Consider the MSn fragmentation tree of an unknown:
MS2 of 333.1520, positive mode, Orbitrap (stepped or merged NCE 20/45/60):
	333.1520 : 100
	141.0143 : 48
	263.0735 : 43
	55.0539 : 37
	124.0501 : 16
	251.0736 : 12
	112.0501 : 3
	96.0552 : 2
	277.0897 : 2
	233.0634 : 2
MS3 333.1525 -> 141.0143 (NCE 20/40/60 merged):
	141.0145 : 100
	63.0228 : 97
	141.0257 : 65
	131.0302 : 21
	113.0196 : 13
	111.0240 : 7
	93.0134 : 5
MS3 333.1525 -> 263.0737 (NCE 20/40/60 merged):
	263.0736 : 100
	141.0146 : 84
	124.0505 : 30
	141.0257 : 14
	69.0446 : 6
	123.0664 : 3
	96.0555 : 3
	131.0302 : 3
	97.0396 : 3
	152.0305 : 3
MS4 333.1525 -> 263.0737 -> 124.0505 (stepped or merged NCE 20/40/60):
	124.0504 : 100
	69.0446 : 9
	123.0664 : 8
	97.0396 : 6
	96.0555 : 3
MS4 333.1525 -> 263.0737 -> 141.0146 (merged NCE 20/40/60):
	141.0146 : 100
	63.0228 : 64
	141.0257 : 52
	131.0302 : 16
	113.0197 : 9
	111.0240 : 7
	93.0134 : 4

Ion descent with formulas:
C17H19F2N4O+ -(C10H16N4)-> C7H3F2O+
C17H19F2N4O+ -(C5H10)-> C12H9F2N4O+ -(C7H3F2N)-> C5H6N3O+
C17H19F2N4O+ -(C5H10)-> C12H9F2N4O+ -(C5H6N4)-> C7H3F2O+
{"adduct": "[M+H]+", "formula": "C17H18F2N4O", "smiles": "O=C(Nc1cnc(N2CCCCCC2)nc1)c1cc(F)ccc1F", "name": "N-[2-(AZEPAN-1-YL)PYRIMIDIN-5-YL]-2,5-DIFLUOROBENZAMIDE"}
